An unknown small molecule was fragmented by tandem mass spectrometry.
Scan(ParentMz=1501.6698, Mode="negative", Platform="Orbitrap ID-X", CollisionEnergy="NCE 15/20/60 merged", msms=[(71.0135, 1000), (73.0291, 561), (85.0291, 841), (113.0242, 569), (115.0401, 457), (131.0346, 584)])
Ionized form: [M+HCOO]-. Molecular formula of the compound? C67H108O34. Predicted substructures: ester; alcohol; glycoside. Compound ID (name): Astersaponin A. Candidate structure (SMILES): CC1OC(OC2C(OC(=O)C34CCC(C)(C)CC3C3=CCC5C6(C)CC(O)C(OC7OC(COC8OCC(O)C(O)C8O)C(O)C(O)C7O)C(C)(C)C6CCC5(C)C3(C)CC4O)OCC(O)C2O)C(O)C(OC2OCC(O)(CO)C2O)C1OC1OCC(O)C(OC2OCC(O)C(O)C2O)C1O.
